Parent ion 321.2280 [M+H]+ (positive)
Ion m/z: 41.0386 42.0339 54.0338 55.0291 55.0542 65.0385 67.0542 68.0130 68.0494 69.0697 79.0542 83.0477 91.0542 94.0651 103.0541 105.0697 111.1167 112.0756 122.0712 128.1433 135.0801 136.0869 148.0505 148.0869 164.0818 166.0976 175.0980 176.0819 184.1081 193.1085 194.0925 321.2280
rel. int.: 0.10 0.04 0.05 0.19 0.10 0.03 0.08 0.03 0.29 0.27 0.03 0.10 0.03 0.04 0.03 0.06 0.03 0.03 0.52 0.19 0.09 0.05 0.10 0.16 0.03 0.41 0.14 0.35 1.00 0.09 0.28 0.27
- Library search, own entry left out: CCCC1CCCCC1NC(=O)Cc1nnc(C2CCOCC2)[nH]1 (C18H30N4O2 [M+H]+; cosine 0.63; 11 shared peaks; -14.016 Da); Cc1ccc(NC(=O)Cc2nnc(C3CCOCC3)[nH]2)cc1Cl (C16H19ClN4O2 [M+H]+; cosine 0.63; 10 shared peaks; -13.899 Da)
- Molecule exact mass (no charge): 320.2212
- Candidate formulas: C17H28N4O2 (-1.6 ppm), C10H25FN10O (+3.2 ppm), C10H28N10S (-3.7 ppm); 6 CHNOPSFCl formulas within 5 ppm
- Empirical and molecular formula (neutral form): C17H28N4O2
- Fragment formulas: 194.0925 C9H12N3O2+, 176.0819 C9H10N3O+, 166.0976 C8H12N3O+, 148.0869 C8H10N3+, 128.1433 C8H18N+, 122.0712 C6H8N3+, 69.0697 C5H9+, 68.0494 C4H6N+
- Which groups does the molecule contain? amide
- Structure, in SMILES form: O=C(Cc1nc(C2CCOCC2)n[nH]1)NCCCC1CCCC1
- MS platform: Orbitrap ID-X, MSn scans merged into one pseudo-MS2
- Which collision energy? merged NCE 20/40/45/60
